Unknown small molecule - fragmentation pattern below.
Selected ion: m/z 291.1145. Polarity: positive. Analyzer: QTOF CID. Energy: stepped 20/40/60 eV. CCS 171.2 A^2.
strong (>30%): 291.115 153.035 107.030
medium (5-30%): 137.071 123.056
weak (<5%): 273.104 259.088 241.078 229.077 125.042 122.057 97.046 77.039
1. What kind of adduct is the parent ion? [M+H]+
2. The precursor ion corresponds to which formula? C15H16FN2O3+
3. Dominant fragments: 153.035 C8H6FO2+; 137.071 C7H9N2O+; 107.030 C7H4F+
4. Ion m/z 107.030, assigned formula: C7H4F+
5. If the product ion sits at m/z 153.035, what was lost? C7H10N2O
6. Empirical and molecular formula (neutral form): C15H15FN2O3
7. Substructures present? amide; alcohol; methoxy; benzene ring; pyridine; aryl fluoride
8. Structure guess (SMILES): COc1ccc(NC(=O)c2ccc(CO)c(F)c2)c(C)n1
